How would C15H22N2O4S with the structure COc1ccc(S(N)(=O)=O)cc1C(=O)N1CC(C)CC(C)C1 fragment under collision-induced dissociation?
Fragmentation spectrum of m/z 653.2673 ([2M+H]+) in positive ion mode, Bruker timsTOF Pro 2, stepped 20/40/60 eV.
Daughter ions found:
major [above 30% of base peak]: [327.137]
moderate [5-30%]: [214.017, 246.149, 310.110]
minor [below 5%]: [214.123]
